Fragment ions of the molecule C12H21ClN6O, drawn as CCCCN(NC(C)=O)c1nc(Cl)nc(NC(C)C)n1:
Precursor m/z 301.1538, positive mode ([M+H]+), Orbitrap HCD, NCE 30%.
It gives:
strong (>30%): 203.0814 245.0925
medium (5-30%): 161.0341 167.0933 203.0457 259.1446
weak (<5%): 125.0459 301.1558
